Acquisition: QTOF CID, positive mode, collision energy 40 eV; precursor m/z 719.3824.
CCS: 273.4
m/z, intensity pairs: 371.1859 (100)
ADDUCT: [2M+Na]+
FORMULA: C18H25FN4O2
PRECURSOR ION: C36H50F2N8NaO4+
